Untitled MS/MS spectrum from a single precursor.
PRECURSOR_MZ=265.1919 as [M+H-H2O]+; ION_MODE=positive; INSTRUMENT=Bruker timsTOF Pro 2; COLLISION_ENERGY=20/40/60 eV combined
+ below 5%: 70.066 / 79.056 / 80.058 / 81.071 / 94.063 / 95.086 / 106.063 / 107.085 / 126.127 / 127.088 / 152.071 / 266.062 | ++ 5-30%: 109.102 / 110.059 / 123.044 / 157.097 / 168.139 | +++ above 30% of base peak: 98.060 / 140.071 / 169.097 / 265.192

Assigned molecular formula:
C15H26N2O3
What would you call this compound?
N-[(1-hydroxy-2,2-dimethylcyclopentyl)methyl]-2-(6-oxopiperidin-2-yl)acetamide
What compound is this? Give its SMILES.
CC1(C)CCCC1(O)CNC(=O)CC1CCCC(=O)N1
